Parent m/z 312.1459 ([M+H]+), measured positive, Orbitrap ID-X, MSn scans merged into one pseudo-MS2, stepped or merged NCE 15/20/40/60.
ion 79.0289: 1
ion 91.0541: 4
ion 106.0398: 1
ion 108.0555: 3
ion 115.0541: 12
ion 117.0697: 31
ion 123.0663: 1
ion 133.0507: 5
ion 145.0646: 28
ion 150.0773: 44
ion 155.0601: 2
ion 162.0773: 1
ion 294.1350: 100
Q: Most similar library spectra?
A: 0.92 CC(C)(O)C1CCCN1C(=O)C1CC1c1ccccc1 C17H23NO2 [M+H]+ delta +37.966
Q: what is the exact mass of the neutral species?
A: 311.1382
Q: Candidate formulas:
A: C8H19ClFN9O (+0.4 ppm), C16H17N5O2 (+1.3 ppm), C12H22FNO7 (+1.9 ppm), C13H18FN5O3 (-2.4 ppm), C16H25NOS2 (+2.8 ppm); 13 CHNOPSFCl formulas within 5 ppm
Q: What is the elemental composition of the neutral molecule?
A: C16H17N5O2
Q: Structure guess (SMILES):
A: Cn1cnc2c(NCC3(O)CCOc4ccccc43)ncnc21
